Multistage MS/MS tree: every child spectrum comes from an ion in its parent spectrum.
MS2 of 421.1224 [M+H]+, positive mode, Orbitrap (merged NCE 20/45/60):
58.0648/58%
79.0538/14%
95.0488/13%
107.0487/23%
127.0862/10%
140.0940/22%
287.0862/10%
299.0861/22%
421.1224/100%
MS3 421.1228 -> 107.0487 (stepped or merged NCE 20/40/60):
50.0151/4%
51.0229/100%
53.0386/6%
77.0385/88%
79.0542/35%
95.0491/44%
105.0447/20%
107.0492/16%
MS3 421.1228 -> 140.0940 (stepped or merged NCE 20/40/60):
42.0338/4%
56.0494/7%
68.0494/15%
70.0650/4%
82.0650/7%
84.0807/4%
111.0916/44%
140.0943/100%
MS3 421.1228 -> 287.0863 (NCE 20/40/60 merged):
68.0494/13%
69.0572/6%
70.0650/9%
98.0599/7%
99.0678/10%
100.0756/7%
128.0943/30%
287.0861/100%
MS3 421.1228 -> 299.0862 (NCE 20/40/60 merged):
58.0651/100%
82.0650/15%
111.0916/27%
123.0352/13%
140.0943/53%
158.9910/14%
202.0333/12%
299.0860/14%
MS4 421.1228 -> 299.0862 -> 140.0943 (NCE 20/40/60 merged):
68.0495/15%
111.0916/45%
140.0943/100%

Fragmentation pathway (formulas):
C20H22FN2O5S+ -(C13H15FN2O4S)-> C7H7O+
C20H22FN2O5S+ -(C13H10FO4S)-> C7H12N2O+
C20H22FN2O5S+ -(C8H6O2)-> C12H16FN2O3S+
C20H22FN2O5S+ -(C7H6O2)-> C13H16FN2O3S+ -(C6H4FO2S)-> C7H12N2O+
formula	C20H21FN2O5S
smiles	O=C(COc1ccccc1)N1CC2CN(S(=O)(=O)c3ccc(F)cc3)CC(C1)O2
